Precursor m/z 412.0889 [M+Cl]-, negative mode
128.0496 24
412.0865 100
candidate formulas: C21H19N3O2S (-0.8 ppm), C16H20ClN7S (+1.5 ppm), C21H16F5N (-2.1 ppm), C13H18ClF2N7O2 (+4.4 ppm), C12H18F2N7O3P (+4.8 ppm); 57 CHNOPSFCl formulas within 5 ppm
formula: C21H19N3O2S
smiles: CC(C)NC(=O)Cn1cc(C(=O)c2cc3cccnc3s2)c2ccccc21
instrument: Orbitrap ID-X
collision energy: NCE 15/20/60 merged
